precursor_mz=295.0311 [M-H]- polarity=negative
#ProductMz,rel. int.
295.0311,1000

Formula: C13H13ClN2O2S
Instrument: Orbitrap ID-X
Collision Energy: 20% (normalized)
